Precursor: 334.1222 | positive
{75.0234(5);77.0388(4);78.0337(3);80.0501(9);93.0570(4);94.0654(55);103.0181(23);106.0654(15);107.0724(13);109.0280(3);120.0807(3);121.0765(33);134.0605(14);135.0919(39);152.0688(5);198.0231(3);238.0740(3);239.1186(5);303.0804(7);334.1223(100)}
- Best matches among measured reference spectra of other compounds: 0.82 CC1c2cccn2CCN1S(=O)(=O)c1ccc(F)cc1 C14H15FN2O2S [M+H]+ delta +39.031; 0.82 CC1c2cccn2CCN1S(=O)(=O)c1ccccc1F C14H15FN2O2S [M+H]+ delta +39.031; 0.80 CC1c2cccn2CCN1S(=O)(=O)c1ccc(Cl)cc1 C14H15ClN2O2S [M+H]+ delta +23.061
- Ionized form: [M+H]+
- What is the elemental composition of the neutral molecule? C16H19N3O3S
- Which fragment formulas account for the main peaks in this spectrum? 135.0919 C8H11N2+, 121.0765 C7H9N2+, 106.0654 C7H8N+, 103.0181 C7H3O+, 94.0654 C6H8N+
- Loss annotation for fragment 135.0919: C8H9NO3S
- Please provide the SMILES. CNC(=O)c1ccc(S(=O)(=O)N2CCn3cccc3C2C)cc1
- Name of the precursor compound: N-methyl-4-({1-methyl-1H,2H,3H,4H-pyrrolo[1,2-a]pyrazin-2-yl}sulfonyl)benzamide
- Instrument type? Bruker timsTOF Pro 2
- Energy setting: stepped 20/40/60 eV
- CCS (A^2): 178.2
